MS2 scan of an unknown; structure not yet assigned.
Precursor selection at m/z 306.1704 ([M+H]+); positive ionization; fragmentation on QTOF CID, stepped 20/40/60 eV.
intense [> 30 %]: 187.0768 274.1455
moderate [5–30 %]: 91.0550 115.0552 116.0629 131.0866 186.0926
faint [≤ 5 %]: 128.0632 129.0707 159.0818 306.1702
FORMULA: C17H23NO4
SMILES: c1(C(=O)NC(COC)COC)oc2c(C)ccc(C)c2c1C
